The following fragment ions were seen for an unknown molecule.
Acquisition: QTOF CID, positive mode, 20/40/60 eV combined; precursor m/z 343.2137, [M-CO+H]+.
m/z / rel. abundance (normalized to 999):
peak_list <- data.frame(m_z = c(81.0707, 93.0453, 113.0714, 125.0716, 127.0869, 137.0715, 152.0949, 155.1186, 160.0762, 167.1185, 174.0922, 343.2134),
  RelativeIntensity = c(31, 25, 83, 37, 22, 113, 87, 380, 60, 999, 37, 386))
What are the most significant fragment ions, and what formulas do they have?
167.1185 C9H15N2O+; 160.0762 C10H10NO+; 152.0949 C8H12N2O+; 137.0715 C7H9N2O+; 113.0714 C5H9N2O+
What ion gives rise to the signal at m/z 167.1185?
C9H15N2O+
Q: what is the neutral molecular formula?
C20H26N4O3
Structure, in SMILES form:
c1(C)nn(C)c(C)c1CCC(=O)N1CCN(C(=O)c2ccccc2O)CC1
